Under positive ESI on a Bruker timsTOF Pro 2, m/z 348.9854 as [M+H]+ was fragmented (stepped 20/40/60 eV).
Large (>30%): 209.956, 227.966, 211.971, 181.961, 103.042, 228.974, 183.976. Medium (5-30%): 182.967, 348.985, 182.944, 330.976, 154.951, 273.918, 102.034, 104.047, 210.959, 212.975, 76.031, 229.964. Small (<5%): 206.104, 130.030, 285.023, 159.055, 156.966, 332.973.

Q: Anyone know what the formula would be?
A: C11H13BrN2O4S
Q: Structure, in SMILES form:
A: Cc1c(Br)cc(NS(=O)(=O)N2CCC2)cc1C(=O)O
